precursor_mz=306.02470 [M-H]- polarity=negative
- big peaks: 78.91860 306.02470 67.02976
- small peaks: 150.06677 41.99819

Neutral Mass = 307.0320
Formula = C13H14BrN3O
Diagnostic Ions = 78.91860 = bromide, 41.99819 = cyanate
Groups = amide; benzene ring; imidazole; aryl bromide
Smiles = O=C(NCCCn1ccnc1)c1cccc(Br)c1
Instrument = Orbitrap ID-X
Collision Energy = stepped or merged NCE 20/30/60
